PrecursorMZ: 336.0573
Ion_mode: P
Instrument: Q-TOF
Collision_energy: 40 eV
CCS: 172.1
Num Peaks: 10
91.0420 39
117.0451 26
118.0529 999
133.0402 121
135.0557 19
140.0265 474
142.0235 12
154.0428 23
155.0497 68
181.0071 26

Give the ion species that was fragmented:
[M+H]+
Exact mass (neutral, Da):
335.0495
Precursor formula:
C15H15ClN3O2S+
Dominant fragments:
140.0265 C7H7ClN+; 118.0529 C7H6N2+; 91.0420 C6H5N+
What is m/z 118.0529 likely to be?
C7H6N2+
Fragment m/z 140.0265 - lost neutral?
C8H8N2O2S
MolecularFormula:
C15H14ClN3O2S
Degrees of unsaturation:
10
Annotated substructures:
aniline nitrogen, sulfonamide, benzene ring, pyridine, aryl chloride
Best-matching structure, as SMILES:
CCN(c1ccccc1Cl)S(=O)(=O)c1c[nH]c2ncccc12
